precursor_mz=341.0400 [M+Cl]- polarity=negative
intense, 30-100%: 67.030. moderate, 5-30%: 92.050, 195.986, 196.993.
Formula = C14H15ClN4S
Smiles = c1cn(CCCNc2nc3c(C)cc(Cl)cc3s2)cn1
Instrument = Orbitrap ID-X
Collision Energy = 60% (normalized)
